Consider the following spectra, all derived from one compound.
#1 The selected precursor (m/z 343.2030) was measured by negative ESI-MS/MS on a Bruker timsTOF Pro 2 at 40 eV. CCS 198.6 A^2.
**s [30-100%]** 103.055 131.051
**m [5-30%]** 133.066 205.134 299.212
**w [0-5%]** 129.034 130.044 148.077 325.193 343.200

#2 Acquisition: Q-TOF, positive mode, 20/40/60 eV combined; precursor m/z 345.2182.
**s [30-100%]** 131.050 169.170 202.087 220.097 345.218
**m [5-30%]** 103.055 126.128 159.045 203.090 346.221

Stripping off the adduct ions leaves 344.2103 from 343.2030 as [M-H]-; 344.2109 from 345.2182 as [M+H]+.
formula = C20H28N2O3
fragments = from the [M-H]- precursor, 299.212 C19H27N2O-, 205.134 C12H17N2O-, 133.066 C9H9O-, 131.051 C9H7O-, 103.055 C8H7-
name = 2-(3-{4-methyl-1,4-diazaspiro[5.5]undecan-1-yl}-3-oxopropyl)benzoic acid
smiles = CN1CCN(C(=O)CCc2ccccc2C(=O)O)C2(CCCCC2)C1
